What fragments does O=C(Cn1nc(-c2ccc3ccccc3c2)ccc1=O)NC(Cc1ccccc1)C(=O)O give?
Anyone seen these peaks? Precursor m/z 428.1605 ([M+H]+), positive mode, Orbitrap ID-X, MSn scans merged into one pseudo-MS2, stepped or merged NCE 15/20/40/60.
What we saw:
80.0130 33
129.0698 42
145.0648 47
152.0620 34
155.0603 50
156.0807 71
165.0699 50
167.0730 35
169.0522 90
178.0652 31
178.0777 91
179.0855 34
180.0808 176
190.0651 64
206.0839 39
207.0681 32
207.0807 131
207.0915 221
235.0864 999
263.0812 567
